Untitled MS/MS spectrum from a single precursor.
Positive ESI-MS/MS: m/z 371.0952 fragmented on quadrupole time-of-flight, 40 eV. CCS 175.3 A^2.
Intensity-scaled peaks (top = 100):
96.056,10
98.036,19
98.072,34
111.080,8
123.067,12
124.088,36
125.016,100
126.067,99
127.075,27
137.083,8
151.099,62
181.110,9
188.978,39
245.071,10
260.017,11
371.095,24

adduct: [M+H]+
precursor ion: C15H20ClN4O3S+
formula: C15H19ClN4O3S
rdbe: 8
smiles: CCn1cnnc1C1CN(S(=O)(=O)c2c(C)cccc2Cl)CCO1
